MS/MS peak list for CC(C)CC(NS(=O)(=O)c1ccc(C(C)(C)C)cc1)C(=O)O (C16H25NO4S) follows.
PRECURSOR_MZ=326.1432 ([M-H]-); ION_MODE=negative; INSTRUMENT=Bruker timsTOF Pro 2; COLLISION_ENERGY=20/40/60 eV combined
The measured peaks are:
	63.9624 <4>
	132.0822 <3>
	133.1027 <19>
	148.1137 <6>
	149.0974 <3>
	196.0441 <6>
	197.0640 <86>
	212.0759 <54>
	326.1442 <100>
